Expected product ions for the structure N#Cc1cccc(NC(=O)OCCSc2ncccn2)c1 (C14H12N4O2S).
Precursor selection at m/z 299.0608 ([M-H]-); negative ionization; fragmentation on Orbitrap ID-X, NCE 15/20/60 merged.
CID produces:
> 30 %: 111.0018 [C4H3N2S-]. 5–30 %: 117.0454 [C7H5N2-] 95.0247 57.9753.
